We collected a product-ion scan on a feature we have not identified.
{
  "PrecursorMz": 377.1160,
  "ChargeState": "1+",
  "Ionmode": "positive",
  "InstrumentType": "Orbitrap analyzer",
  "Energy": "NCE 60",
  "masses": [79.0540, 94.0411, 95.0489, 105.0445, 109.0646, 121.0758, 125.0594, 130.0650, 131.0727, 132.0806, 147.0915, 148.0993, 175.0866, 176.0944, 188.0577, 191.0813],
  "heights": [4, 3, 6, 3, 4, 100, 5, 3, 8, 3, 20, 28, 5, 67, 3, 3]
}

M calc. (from [M+H]+): 377.1160 - 1.0073 = 376.1087 Da
Accurate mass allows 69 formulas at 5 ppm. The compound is C18H20N2O5S (-1.5 ppm, 10 rings plus double bonds).
Subformula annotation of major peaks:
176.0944 C10H12N2O+, loss of C8H9O4S
148.0993 C9H12N2+, loss of C9H9O5S
147.0915 C9H11N2+, loss of C9H10O5S
131.0727 C9H9N+, loss of C9H12NO5S
121.0758 C7H9N2+, loss of C11H12O5S
In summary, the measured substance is COc1ccc(OC)c(S(=O)(=O)Nc2cccc(N3CCCC3=O)c2)c1, of composition C18H20N2O5S.
